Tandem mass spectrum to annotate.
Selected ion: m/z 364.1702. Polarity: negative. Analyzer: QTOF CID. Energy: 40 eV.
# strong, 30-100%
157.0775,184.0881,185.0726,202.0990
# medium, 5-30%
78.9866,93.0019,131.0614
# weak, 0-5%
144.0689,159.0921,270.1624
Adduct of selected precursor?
[M-H]-
Neutral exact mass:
365.1773
PRECURSOR_FORMULA:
C18H26N3O3S-
Fragment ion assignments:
202.0990 C11H12N3O-; 185.0726 C11H9N2O-; 184.0881 C11H10N3-; 159.0921 C10H11N2-; 157.0775 C10H9N2-; 131.0614 C8H7N2-; 93.0019 C2H5O2S-; 78.9866 CH3O2S-
Assign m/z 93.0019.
C2H5O2S-
Assign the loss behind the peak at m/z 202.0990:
C7H14O2S
What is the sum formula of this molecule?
C18H27N3O3S
Unsaturation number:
7
Contained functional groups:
amide, benzene ring, imidazole
Best-matching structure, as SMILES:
CC(C)CC(CS(C)(=O)=O)NC(=O)CCc1nc2c(C)cccc2[nH]1
Q: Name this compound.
N-[(2R)-1-methanesulfonyl-4-methylpentan-2-yl]-3-(4-methyl-1H-1,3-benzodiazol-2-yl)propanamide
